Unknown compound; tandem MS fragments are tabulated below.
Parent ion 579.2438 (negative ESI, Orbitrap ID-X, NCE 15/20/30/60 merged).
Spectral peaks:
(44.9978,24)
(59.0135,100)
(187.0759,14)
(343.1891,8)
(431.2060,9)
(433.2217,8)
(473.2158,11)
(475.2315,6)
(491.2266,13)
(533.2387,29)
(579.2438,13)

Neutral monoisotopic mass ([M+HCOO]-): 579.2438 - 44.9982 = 534.2456 Da
Neutral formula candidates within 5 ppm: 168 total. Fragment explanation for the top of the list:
C22H39N4O9P +0.2 ppm, 100%
C25H30N10O4 +0.8 ppm, 100%
C28H38O10 -1.7 ppm, 100%
Candidate C28H38O10 preferred (-1.7 ppm, RDBE 10); candidates such as C25H30N10O4 achieve the same coverage only with more heteroatom kinds.
Fragment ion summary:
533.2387 C28H37O10-, loss of formic acid from the adduct (CH2O2)
491.2266 C26H35O9-, loss of C3H4O3
473.2158 C26H33O8-, loss of C3H6O4
431.2060 C24H31O7-, loss of C5H8O5
187.0759 C12H11O2-, loss of C17H28O10
59.0135 C2H3O2-, loss of C27H36O10; acetate or sugar cross-ring ion
44.9978 CHO2-, loss of C28H38O10
Pretty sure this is C=C1CC2C3(C)C(OC(C)=O)CC(=O)OC(C)(C)C3C(O)C(OC(C)=O)C2(C)C2C(=O)OC(C)C(=O)C12C - formula checks out as C28H38O10.
